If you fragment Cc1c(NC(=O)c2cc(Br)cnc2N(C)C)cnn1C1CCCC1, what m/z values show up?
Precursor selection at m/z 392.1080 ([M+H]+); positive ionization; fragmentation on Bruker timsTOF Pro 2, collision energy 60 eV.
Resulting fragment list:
strong (>30%): 119.061 [C7H7N2+] 155.945 [C5H3BrN+] 157.960 [C5H5BrN+] 169.960 [C6H5BrN+] 198.987 [C7H8BrN2+] 226.982 [C8H8BrN2O+]
medium (5-30%): 78.034 [C5H4N+] 79.042 [C5H5N+] 90.034 [C6H4N+] 91.042 [C6H5N+] 93.058 [C6H7N+] 120.068 [C7H8N2+] 171.976 172.972 [C5H6BrN2+] 183.963 [C6H5BrN2+] 196.972 [C7H6BrN2+] 198.951 [C6H4BrN2O+] 199.971 208.972 [C8H6BrN2+]
weak (<5%): 185.956 [C6H5BrNO+]
